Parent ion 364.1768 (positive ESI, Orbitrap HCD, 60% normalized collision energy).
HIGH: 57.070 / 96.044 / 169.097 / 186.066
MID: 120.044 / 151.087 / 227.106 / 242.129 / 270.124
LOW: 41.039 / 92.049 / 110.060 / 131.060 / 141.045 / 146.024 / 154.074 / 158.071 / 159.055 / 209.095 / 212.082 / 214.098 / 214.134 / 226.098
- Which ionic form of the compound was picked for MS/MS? [M+H]+
- So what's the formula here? C20H21N5O2
- SMILES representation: c1cc(NC(=O)c2cccc(NC(=O)c3cc(C(C)(C)C)[nH]n3)c2)ccn1
